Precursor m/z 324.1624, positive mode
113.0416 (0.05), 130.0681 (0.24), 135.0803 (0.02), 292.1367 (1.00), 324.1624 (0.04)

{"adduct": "[M+H]+", "neutral_mass": "323.1555", "formula": "C17H25NO3S", "neutral_losses": "CH4O (methanol) to 292.1367", "rdbe": "6", "smiles": "CCOc1ccc(CC(=O)NCC2(OC)CCSCC2)cc1", "name": "2-(4-Ethoxyphenyl)-N-[(4-methoxythian-4-yl)methyl]acetamide", "instrument": "Orbitrap ID-X", "collision_energy": "NCE 15%"}
